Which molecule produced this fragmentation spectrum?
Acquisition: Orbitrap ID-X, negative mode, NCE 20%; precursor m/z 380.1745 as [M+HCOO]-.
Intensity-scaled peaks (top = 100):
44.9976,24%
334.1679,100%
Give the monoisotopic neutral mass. 335.1764
Note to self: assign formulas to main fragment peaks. 334.1679 C18H25ClN3O-
What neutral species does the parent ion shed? CH2O2 (formic acid from the adduct) to 334.1679
Which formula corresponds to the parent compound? C18H26ClN3O
What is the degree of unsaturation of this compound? 7
Which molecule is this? Hydroxychloroquine
Structure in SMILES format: CCN(CCO)CCCC(C)Nc1ccnc2cc(Cl)ccc12
